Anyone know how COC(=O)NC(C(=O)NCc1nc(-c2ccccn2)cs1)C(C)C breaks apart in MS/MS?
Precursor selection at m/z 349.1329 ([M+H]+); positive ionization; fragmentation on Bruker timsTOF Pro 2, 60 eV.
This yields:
175.0330;0.21 "C9H7N2S+",163.0337;0.03 "C8H7N2S+",137.0100;0.04,135.0143;1.00,134.0068;0.05,130.0868;0.02 "C6H12NO2+",98.0601;0.07 "C5H8NO+",86.0961;0.04 "C5H12N+",71.0731;0.04 "C4H9N+",70.0655;0.04 "C4H8N+"
Collision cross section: 178.2
